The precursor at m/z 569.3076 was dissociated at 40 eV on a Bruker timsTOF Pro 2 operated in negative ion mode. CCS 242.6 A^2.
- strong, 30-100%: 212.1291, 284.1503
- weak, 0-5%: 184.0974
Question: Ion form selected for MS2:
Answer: [2M-H]-
Question: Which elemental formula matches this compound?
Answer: C14H23NO5
Question: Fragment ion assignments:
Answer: 284.1503 C14H22NO5-, 212.1291 C11H18NO3-
Question: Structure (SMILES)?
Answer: O=C(O)CCN(C(=O)C1CC1OCC)C1CCOCC1
